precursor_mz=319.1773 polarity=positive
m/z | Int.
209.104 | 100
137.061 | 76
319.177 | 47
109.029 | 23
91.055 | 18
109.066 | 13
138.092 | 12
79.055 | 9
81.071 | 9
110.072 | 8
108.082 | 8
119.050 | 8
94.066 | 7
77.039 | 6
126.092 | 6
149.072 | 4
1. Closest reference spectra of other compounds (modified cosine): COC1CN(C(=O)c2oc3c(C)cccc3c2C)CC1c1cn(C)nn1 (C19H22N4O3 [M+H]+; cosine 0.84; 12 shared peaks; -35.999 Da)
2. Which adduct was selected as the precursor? [M+H]+
3. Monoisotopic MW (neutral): 318.1692
4. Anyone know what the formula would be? C16H22N4O3
5. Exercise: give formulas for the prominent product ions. 209.104 C9H13N4O2+, 137.061 C8H9O2+, 109.029 C6H5O2+
6. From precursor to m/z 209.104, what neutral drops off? C7H10O
7. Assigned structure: n1(C)cc(C2CN(C(=O)c3occc3C(C)C)CC2OC)nn1
8. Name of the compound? 4-[(3S,4S)-4-methoxy-1-[3-(propan-2-yl)furan-2-carbonyl]pyrrolidin-3-yl]-1-methyl-1H-1,2,3-triazole
9. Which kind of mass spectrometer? Bruker timsTOF Pro 2
10. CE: 20/40/60 eV combined
11. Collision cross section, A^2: 174.5
